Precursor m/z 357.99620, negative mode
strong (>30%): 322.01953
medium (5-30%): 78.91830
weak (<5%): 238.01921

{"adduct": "[M+Cl]-", "formula": "C13H14BrN3O2", "fragments": "322.01953 C13H13BrN3O2-; 78.91830 Br-", "diagnostic_ions": "78.91830 = bromide", "smiles": "O=C(O)c1cc(Br)cc(NCCCn2cccn2)c1", "instrument": "Orbitrap ID-X", "collision_energy": "NCE 20"}
